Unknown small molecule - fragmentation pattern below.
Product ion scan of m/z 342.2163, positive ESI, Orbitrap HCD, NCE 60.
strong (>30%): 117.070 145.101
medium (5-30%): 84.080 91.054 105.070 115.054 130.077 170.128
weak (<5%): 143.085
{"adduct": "[M+H]+", "diagnostic_ions": "84.080 = tetrahydropyridinium (piperidine type)", "formula": "C20H27N3O2", "rdbe": "9", "groups": "amide; urea; benzene ring; piperidine", "smiles": "Cc1ccccc1C1(C(=O)N2CCCC(N3CCNC3=O)C2)CCC1"}
